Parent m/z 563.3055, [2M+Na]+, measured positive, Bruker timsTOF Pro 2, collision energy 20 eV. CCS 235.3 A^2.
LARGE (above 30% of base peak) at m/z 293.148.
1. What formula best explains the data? C13H22N2O4
